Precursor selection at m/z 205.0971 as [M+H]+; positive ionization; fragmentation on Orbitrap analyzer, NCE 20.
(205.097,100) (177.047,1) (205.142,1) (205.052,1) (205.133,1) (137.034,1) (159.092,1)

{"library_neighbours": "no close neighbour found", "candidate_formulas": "C11H12N2O2 (-0.3 ppm), C6H13ClN6 (+3.9 ppm)", "formula": "C11H12N2O2", "rdbe": "7"}
